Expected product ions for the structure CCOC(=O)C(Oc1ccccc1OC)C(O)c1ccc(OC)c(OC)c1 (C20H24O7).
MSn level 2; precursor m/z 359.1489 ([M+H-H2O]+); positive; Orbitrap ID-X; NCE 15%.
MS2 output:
- > 30 %: 149.059 [C9H9O2+],177.091 [C11H13O2+],270.089 [C16H14O4+],313.107 [C18H17O5+]
- 5–30 %: 123.044 [C7H7O2+],135.044 [C8H7O2+],181.086 [C10H13O3+],193.049 [C10H9O4+],195.101 [C11H15O3+],221.081 [C12H13O4+],236.104 [C13H16O4+],285.112 [C17H17O4+]
